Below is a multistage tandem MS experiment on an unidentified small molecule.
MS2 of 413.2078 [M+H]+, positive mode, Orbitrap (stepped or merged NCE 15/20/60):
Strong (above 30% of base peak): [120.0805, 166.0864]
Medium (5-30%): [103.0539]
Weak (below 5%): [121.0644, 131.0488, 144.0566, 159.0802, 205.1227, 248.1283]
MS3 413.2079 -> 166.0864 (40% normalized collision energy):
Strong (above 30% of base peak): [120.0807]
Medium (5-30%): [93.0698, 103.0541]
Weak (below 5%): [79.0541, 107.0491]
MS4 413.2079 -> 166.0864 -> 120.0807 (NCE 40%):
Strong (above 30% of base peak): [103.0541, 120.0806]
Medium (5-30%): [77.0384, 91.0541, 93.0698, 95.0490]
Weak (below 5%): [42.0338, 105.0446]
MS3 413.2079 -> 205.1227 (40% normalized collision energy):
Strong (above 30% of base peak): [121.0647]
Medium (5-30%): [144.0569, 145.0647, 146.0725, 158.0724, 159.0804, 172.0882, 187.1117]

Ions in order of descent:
C23H29N2O5+ -(C14H17NO3)-> C9H12NO2+ -(CH2O2)-> C8H10N+
C23H29N2O5+ -(C10H12N2O3)-> C13H17O2+
Formula: C23H28N2O5
Smiles: COc1ccc(C2(CNC(=O)NC(Cc3ccccc3)C(=O)O)CCOCC2)cc1
